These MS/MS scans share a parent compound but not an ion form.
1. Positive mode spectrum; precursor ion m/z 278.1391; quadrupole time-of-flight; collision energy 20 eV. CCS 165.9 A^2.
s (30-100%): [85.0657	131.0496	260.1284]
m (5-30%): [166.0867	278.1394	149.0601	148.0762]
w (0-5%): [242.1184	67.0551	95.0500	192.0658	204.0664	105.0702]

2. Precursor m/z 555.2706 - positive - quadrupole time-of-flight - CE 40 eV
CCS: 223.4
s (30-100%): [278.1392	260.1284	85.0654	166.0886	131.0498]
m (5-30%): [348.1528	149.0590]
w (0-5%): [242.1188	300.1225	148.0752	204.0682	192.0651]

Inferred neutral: 277.1318 from 278.1391 as [M+H]+; 277.1317 from 555.2706 as [2M+H]+
{"formula": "C15H19NO4", "fragments": "from the [M+H]+ precursor, 260.1284 C15H18NO3+; 166.0867 C9H12NO2+; 149.0601 C9H9O2+; 131.0496 C9H7O+; 85.0657 C5H9O+", "smiles": "CC1CCC(C(=O)NCCc2ccc(C(=O)O)cc2)O1", "name": "4-{2-[(5-methyloxolan-2-yl)formamido]ethyl}benzoic acid"}
